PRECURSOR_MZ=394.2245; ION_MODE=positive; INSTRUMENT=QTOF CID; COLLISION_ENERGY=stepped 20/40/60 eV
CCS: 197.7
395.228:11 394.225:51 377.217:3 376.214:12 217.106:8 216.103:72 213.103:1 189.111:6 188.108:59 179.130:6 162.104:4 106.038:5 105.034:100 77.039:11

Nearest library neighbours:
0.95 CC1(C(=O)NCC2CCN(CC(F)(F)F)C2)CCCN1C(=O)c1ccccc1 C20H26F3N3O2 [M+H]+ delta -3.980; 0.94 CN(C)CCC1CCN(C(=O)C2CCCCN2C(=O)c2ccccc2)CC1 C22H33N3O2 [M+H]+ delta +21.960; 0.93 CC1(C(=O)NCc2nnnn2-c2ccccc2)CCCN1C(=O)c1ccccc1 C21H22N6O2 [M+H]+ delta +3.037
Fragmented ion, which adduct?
[M+H]+
What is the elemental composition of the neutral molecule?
C22H27N5O2
Groups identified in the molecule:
amide, benzene ring, piperidine
Structural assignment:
O=C(NCc1nnc(C2CC2)n1C1CC1)C1CCCCN1C(=O)c1ccccc1
